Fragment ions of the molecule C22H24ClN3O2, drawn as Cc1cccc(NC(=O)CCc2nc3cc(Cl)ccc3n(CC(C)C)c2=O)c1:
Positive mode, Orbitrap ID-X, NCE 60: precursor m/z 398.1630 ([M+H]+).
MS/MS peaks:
strong (>30%): 207.0318
medium (5-30%): 57.0698 179.0370 189.0214 235.0267
weak (<5%): 96.0555
